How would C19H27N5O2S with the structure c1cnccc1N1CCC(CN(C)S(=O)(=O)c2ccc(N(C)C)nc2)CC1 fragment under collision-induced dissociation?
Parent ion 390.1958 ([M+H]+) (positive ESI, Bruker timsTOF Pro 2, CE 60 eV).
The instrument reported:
93.0578 0.46
107.0609 0.90 C6H7N2+
108.0687 0.65 C6H8N2+
119.0609 0.42 C7H7N2+
120.0686 0.86 C7H8N2+
133.0768 0.52 C8H9N2+
161.1080 1.00 C10H13N2+
190.1348 0.41 C11H16N3+
